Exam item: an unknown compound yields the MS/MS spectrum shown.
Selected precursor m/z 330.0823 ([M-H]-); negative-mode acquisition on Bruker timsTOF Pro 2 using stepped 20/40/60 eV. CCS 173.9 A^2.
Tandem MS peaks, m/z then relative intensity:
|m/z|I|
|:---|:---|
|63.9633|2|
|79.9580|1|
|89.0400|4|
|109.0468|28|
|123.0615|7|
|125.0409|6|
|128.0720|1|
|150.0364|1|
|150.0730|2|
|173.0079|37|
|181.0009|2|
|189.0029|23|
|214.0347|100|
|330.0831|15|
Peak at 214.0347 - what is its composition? C9H9FNO2S-. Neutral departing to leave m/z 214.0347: C5H8O3. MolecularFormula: C14H18FNO5S. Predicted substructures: carboxylic acid, sulfonamide, benzene ring, morpholine, aryl fluoride. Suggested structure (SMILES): Cc1ccc(S(=O)(=O)N2CC(C)(C)OCC2C(=O)O)cc1F. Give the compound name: 4-(3-fluoro-4-methylbenzenesulfonyl)-6,6-dimethylmorpholine-3-carboxylic acid.
